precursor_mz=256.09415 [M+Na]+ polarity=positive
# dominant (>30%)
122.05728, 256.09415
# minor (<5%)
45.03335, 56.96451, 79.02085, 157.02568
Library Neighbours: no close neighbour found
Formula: C13H15NO3
Fragments: 122.05728 C5H9NNaO+
Smiles: O=C(O)C(c1ccccc1)N1CCCCC1=O
Instrument: Orbitrap ID-X
Collision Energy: merged NCE 20/30/60
